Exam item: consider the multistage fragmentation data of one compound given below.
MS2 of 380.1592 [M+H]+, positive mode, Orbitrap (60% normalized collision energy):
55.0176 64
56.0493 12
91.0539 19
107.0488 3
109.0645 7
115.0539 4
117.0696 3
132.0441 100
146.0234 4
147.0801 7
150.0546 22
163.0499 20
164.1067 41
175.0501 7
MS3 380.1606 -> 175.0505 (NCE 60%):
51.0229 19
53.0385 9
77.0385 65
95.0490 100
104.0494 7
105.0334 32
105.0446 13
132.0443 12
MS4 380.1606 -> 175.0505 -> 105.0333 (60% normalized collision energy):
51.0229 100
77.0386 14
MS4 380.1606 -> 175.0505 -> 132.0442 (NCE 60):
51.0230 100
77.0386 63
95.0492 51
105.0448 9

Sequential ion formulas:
C21H22N3O4+ -(C12H15NO2)-> C9H7N2O2+ -(C2H2N2O)-> C7H5O+
C21H22N3O4+ -(C12H15NO2)-> C9H7N2O2+ -(CHNO)-> C8H6NO+
1. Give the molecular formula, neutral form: C21H21N3O4
2. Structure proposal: COc1cccc(C2(NC(=O)CCn3c(=O)[nH]c(=O)c4ccccc43)CC2)c1
